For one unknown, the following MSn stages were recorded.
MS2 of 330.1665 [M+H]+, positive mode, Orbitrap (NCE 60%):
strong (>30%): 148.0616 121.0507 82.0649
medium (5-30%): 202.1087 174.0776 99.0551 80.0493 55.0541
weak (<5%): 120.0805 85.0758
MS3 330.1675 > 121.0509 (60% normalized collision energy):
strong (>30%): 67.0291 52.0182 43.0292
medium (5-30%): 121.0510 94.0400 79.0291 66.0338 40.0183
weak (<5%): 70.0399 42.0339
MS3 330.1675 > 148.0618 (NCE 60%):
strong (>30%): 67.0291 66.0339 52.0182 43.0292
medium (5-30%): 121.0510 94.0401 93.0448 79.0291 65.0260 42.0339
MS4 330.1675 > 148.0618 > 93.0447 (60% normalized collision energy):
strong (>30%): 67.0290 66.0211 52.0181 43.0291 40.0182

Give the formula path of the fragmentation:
C15H20N7O2+ -(C10H15N3O2)-> C5H5N4+
C15H20N7O2+ -(C9H14N2O2)-> C6H6N5+ -(CHN3)-> C5H5N2+
{"formula": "C15H19N7O2", "smiles": "O=C1CN(C(=O)C2CCN(c3ccc4nncn4n3)CC2)CCN1"}
